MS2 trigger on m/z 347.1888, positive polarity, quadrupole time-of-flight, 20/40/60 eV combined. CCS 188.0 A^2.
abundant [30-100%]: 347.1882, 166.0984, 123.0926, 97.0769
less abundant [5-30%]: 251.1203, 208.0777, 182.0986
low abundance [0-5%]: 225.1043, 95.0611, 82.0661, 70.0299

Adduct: [M+H]+
Neutral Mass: 346.1805
Formula: C18H23FN4O2
Rdbe: 9
Smiles: Cc1nn(C)cc1C(C)NC(=O)N1CCOC(c2ccccc2F)C1
